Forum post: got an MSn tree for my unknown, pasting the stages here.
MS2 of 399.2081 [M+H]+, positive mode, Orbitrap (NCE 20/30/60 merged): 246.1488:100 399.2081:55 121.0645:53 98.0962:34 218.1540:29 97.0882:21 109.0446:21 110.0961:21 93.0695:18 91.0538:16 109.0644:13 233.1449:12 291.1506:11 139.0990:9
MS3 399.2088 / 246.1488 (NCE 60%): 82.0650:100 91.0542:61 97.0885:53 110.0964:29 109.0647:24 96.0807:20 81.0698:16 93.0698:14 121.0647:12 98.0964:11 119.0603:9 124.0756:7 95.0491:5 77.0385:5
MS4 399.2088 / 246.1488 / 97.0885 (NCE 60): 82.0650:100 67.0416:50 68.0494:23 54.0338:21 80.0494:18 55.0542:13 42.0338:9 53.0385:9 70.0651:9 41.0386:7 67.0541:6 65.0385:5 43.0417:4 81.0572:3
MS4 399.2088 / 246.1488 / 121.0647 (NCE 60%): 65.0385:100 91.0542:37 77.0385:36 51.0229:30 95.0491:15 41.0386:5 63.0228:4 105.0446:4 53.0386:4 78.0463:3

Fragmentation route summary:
C23H28FN2O3+, minus C8H8FNO gives C15H20NO2+, minus C9H9O2 gives C6H11N+
C23H28FN2O3+, minus C8H8FNO gives C15H20NO2+, minus C7H11NO gives C8H9O+
formula: C23H27FN2O3
name: N-[(3-FLUOROPHENYL)METHYL]-3-METHYL-1-[2-(3-METHYLPHENOXY)ACETYL]PIPERIDINE-3-CARBOXAMIDE
smiles: Cc1cccc(OCC(=O)N2CCCC(C)(C(=O)NCc3cccc(F)c3)C2)c1
